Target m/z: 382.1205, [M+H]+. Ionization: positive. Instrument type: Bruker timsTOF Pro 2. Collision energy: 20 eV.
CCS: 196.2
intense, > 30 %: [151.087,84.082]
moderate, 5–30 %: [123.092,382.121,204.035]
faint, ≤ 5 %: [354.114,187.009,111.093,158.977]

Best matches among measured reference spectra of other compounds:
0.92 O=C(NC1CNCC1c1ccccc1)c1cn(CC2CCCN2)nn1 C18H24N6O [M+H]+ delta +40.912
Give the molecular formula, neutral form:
C17H21Cl2N5O
Fragment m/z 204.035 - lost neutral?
C8H10N4O
In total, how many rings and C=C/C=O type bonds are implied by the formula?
9
Can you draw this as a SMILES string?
CC(Cc1c(Cl)cccc1Cl)NC(=O)c1cn(CC2CCCN2)nn1
